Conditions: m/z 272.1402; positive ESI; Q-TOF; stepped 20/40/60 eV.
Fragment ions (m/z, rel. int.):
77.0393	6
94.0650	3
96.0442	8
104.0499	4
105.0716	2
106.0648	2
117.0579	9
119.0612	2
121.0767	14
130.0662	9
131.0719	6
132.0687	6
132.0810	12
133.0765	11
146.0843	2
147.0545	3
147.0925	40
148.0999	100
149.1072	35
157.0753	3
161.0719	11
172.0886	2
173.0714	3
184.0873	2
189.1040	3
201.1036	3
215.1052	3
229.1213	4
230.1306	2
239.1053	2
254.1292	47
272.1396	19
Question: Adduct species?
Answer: [M+H]+
Question: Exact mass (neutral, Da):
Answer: 271.1321
Question: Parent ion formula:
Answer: C15H18N3O2+
Question: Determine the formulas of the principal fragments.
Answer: 254.1292 C15H16N3O+; 148.0999 C9H12N2+; 147.0925 C9H11N2+
Question: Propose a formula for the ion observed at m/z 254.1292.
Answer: C15H16N3O+
Question: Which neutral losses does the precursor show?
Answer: H2O (water) to 254.1292
Question: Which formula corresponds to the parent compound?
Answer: C15H17N3O2
Question: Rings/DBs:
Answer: 9
Question: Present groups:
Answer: amide; aniline nitrogen; benzene ring
Question: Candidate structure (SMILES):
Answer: C(C(=O)Nc1ccc2c(c1)CCCN2)c1cc(C)on1
Question: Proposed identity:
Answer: 2-(5-methyl-1,2-oxazol-3-yl)-N-(1,2,3,4-tetrahydroquinolin-6-yl)acetamide
